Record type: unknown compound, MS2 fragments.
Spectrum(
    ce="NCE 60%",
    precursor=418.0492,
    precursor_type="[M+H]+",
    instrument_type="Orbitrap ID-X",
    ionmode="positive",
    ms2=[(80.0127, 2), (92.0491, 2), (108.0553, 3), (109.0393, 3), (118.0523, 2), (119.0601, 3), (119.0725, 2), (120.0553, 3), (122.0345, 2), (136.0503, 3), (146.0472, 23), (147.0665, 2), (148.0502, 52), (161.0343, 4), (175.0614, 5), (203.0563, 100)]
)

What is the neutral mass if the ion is [M+H]+? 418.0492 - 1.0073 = 417.0419 Da.
Elemental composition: C17H16BrN5O3, -4.1 ppm, RDBE 12.
Assigned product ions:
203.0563 C9H7N4O2+, loss of C8H10BrNO
175.0614 C8H7N4O+, loss of C9H10BrNO2
148.0502 C7H6N3O+, loss of C10H11BrN2O2
136.0503 C6H6N3O+, loss of C11H11BrN2O2
Parts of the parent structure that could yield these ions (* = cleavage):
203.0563 *C(=O)c1cnn(-c2ccc(=O)[nH]n2)c1C
175.0614 *c1cnn(-c2ccc(=O)[nH]n2)c1C
136.0503 *CNC(=O)c1cnn(*)c1C
Pretty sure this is Cc1c(C(=O)NCC(O)c2cccc(Br)c2)cnn1-c1ccc(=O)[nH]n1 - formula checks out as C17H16BrN5O3.
